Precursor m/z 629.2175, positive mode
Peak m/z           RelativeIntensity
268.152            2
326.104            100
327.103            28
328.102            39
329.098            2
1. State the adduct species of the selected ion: [2M+Na]+
2. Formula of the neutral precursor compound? C16H18ClN3O
3. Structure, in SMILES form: Cn1ncc(N2CCC(Cc3ccccc3)C2)c(Cl)c1=O
4. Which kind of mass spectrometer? Bruker timsTOF Pro 2
5. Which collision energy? 60 eV
6. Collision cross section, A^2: 261.5
